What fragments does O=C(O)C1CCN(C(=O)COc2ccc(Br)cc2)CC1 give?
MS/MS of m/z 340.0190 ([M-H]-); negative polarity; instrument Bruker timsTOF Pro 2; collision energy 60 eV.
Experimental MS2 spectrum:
[
78.919:1.00 "Br-"
128.070:0.21 "C6H10NO2-"
170.944:0.16 "C6H4BrO-"
]
CCS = 177.1
